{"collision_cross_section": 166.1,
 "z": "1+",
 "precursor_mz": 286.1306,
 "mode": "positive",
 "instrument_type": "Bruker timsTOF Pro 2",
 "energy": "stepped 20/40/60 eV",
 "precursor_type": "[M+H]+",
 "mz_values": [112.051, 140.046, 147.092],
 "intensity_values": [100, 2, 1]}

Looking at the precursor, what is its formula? C14H16N5O2+. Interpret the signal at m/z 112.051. C4H6N3O+. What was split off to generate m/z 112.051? C10H10N2O. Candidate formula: C14H15N5O2. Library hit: 1-{[3-(4-ethylphenyl)-1,2,4-oxadiazol-5-yl]methyl}-4-methyl-4,5-dihydro-1H-1,2,4-triazol-5-one. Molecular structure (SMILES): CCc1ccc(-c2noc(Cn3ncn(C)c3=O)n2)cc1.
